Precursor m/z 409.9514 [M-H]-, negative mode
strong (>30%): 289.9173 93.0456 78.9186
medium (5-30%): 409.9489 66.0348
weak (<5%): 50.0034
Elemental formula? C15H15Br2N3O. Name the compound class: Benzene and substituted derivatives. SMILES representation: CC(C)c1cc(Br)c(NC(=O)Nc2cccnc2)c(Br)c1. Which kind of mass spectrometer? Orbitrap ID-X, MSn scans merged into one pseudo-MS2. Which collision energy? stepped or merged NCE 15/20/40/60.
